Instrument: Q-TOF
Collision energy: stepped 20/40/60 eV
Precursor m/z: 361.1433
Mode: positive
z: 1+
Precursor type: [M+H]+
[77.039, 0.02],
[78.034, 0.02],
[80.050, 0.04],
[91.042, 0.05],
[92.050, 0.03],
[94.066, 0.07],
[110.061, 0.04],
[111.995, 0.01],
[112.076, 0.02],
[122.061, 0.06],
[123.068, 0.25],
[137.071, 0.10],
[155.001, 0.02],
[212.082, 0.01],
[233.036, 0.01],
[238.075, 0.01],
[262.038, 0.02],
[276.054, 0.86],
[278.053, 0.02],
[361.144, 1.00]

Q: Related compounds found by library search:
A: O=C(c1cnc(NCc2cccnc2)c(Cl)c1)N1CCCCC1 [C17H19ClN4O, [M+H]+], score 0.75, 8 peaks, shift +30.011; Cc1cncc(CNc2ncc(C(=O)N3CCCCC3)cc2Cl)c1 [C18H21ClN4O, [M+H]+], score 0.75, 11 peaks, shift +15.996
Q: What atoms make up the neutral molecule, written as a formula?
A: C18H21ClN4O2
Q: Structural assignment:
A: COc1cc(CNc2ncc(C(=O)N3CCCCC3)cc2Cl)ccn1
